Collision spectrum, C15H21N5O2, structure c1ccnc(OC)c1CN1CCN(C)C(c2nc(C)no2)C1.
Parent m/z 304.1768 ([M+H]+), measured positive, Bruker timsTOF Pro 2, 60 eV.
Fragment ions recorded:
92.0504 / 1000 [C6H6N+], 94.0664 / 182 [C6H8N+], 122.0608 / 148 [C7H8NO+], 98.0847 / 58 [C5H10N2+], 78.0350 / 32 [C5H4N+]
CCS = 168.2
